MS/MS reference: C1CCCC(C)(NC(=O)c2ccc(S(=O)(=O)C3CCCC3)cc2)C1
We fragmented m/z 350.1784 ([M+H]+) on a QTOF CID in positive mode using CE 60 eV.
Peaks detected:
m/z (Th);height
78.046;94
104.026;295
105.034;184
121.029;214
121.053;999
125.006;106
168.996;90
186.023;143
Collision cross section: 194.6
